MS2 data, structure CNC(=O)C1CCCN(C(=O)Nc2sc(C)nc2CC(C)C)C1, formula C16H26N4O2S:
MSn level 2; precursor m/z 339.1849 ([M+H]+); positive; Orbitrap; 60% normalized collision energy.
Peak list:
> 30 %: m/z 84.081 [C5H10N+] 154.020 [C6H6N2OS+] 197.075 [C9H13N2OS+]
5–30 %: m/z 112.076 [C6H10NO+] 114.091 [C6H12NO+] 125.017 [C5H5N2S+] 126.025 [C5H6N2S+] 143.118 [C7H15N2O+]
